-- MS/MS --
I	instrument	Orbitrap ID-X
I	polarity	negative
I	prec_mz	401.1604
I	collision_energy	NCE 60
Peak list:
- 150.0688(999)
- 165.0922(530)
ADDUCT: [M-H]-
NEUTRAL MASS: 402.1679
FORMULA: C22H26O7
PRECURSOR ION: C22H25O7-
FRAGMENTS: 165.0922 C10H13O2-, 150.0688 C9H10O2-
CLASS: Phenylpropanoids and polyketides > Depsides and depsidones
GROUPS: carboxylic acid, ester, phenol, methoxy, benzene ring
NAME: 4-(4-hydroxy-2-methoxy-3,5,6-trimethylbenzoyl)oxy-2-methoxy-3,5,6-trimethylbenzoic acid
SMILES: COc1c(C)c(O)c(C)c(C)c1C(=O)Oc1c(C)c(C)c(C(=O)O)c(OC)c1C
